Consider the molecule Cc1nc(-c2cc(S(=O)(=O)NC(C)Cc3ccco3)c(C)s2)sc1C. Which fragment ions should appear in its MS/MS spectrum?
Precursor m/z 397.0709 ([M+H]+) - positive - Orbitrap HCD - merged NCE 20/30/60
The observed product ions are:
**low, <5%** 81.033	166.998	194.009
**mid, 5-30%** 271.987	109.065	209.033	83.049	224.020	174.037	81.070	155.994	226.036
**high, >30%** 315.029	208.025	164.053	397.071
